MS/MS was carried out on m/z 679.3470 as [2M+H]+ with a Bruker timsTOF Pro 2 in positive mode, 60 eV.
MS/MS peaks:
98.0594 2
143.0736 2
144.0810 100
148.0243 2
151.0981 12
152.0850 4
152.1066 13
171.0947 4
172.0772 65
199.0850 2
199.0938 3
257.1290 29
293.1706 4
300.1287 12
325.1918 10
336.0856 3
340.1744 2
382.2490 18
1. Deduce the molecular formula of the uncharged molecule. C18H21N5O2
2. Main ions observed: 257.1290 C15H17N2O2+, 172.0772 C11H10NO+, 151.0981 C7H11N4+, 144.0810 C10H10N+
3. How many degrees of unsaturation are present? 11
4. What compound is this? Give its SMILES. c1ccc2c(c1)c(C)cn2CC(=O)NCCCC(=O)Nc1cn[nH]c1
